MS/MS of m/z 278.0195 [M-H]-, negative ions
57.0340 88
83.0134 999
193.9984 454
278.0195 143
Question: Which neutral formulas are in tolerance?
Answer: C10H9F3NO3P (-1.6 ppm), C11H9ClF3NO2 (-2.2 ppm), C14H5N3O4 (-4.4 ppm); 21 CHNOPSFCl formulas within 5 ppm
Question: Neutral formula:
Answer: C11H9ClF3NO2
Question: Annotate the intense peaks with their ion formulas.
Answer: 193.9984 C7H4ClF3N-; 83.0134 C4H3O2-; 57.0340 C3H5O-
Question: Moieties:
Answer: amide, ketone, benzene ring, trifluoromethyl, aryl chloride
Question: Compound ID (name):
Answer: Fasentin
Question: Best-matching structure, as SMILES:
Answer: CC(=O)CC(=O)Nc1ccc(Cl)c(C(F)(F)F)c1
Question: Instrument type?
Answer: Orbitrap ID-X
Question: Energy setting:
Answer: NCE 20
